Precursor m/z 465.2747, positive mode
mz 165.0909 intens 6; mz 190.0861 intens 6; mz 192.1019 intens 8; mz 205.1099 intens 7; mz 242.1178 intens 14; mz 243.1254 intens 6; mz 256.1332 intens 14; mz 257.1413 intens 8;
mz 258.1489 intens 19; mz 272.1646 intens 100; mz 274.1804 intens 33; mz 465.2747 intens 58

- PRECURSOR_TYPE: [M+H]+
- Neutral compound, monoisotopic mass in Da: 464.2675
- Neutral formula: C28H36N2O4
- Which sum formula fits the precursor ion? C28H37N2O4+
- Determine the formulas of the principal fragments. 274.1804 C17H24NO2+; 272.1646 C17H22NO2+; 258.1489 C16H20NO2+
- Title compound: Psychotrine
- Tentative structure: c1c(OC)c(O)cc2c1C(CC1CC3c4cc(OC)c(OC)cc4CCN3CC1CC)=NCC2
- Organisms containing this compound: Alangium salviifolium, Alangium lamarckii, Pogonopus speciosus, Pogonopus tubulosus
- MS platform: Orbitrap ID-X
- CE: stepped or merged NCE 20/45/60
